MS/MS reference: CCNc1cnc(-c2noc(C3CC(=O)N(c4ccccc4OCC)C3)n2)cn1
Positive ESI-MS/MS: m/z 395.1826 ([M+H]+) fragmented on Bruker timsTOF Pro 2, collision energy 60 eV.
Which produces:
77.039[35] (C6H5+) | 95.061[77] (C5H7N2+) | 103.055[18] (C8H7+) | 117.058[26] (C8H7N+) | 120.045[100] (C7H6NO+) | 122.062[41] (C7H8NO+) | 131.050[18] (C9H7O+) | 135.069[24] | 148.076[32] (C9H10NO+) | 150.092[19] (C9H12NO+)
158.061[23] (C10H8NO+) | 164.094[45] (C7H10N5+)
Collision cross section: 192.7
